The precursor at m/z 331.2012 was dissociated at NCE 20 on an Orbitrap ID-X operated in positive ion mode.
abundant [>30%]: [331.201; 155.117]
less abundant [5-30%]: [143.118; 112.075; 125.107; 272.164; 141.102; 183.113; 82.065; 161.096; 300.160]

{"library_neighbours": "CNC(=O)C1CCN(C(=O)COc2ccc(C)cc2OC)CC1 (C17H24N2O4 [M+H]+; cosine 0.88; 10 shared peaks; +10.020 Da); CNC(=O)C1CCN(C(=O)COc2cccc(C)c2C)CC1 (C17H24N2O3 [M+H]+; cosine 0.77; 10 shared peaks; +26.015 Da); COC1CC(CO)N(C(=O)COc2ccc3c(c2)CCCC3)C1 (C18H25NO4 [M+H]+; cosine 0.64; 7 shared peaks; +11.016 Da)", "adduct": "[M+H]+", "neutral_mass": "330.1943", "formula": "C19H26N2O3", "fragments": "272.164 C17H22NO2+; 183.113 C9H15N2O2+; 155.117 C8H15N2O+; 143.118 C7H15N2O+; 141.102 C7H13N2O+; 125.107 C7H13N2+; 112.075 C6H10NO+; 82.065 C5H8N+", "smiles": "CNC(=O)C1CCN(C(=O)COc2ccc3c(c2)CCCC3)CC1"}
